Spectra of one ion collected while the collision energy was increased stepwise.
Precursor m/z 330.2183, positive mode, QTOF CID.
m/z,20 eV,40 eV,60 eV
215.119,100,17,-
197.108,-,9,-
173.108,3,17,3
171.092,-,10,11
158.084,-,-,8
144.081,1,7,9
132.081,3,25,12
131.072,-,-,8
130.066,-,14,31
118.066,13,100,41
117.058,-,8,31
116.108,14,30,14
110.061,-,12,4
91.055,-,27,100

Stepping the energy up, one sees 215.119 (C13H15N2O+) lose its lead to 91.055 (C7H7+).
Adduct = [M+H]+
Fragments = 215.119 C13H15N2O+, 173.108 C11H13N2+, 171.092 C11H11N2+, 132.081 C9H10N+, 130.066 C9H8N+, 118.066 C8H8N+, 117.058 C8H7N+, 116.108 C6H14NO+
Formula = C19H27N3O2
Smiles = C1(CO)CCN(Cc2ccccc2NCc2c(C)noc2C)CC1
